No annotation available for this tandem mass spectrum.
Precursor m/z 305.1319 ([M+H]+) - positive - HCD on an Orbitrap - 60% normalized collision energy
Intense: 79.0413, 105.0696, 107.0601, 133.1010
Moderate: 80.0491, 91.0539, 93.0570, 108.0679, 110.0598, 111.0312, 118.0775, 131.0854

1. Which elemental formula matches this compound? C16H20N2O2S
2. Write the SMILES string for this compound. Cc1cc(C)c(C)c(S(=O)(=O)NCc2ccccn2)c1C
